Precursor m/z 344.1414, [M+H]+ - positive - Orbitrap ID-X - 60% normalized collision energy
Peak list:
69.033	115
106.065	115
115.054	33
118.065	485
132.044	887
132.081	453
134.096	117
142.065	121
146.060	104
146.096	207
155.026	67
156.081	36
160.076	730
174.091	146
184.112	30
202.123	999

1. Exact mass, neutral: 343.1339
2. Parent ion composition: C20H23ClNO2+
3. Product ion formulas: 202.123 C13H16NO+; 174.091 C11H12NO+; 160.076 C10H10NO+; 146.096 C10H12N+; 142.065 C10H8N+; 132.081 C9H10N+; 132.044 C8H6NO+; 118.065 C8H8N+
4. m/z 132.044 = C8H6NO+
5. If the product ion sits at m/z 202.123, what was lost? C7H7ClO
6. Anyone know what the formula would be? C20H22ClNO2
7. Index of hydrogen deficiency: 10
8. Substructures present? amide; benzene ring; aryl chloride
9. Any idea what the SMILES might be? Cc1cc(Cl)ccc1OCCCC(=O)N1CCCc2ccccc21
